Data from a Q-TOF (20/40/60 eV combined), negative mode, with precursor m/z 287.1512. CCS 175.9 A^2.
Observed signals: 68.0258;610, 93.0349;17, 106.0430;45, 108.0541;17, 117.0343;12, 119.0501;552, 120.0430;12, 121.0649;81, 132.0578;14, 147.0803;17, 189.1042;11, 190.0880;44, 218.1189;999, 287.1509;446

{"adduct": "[M-H]-", "formula": "C15H20N4O2", "name": "N-[4-(4-hydroxyphenyl)butan-2-yl]-3-(1H-1,2,3-triazol-1-yl)propanamide", "smiles": "CC(CCc1ccc(O)cc1)NC(=O)CCn1ccnn1"}
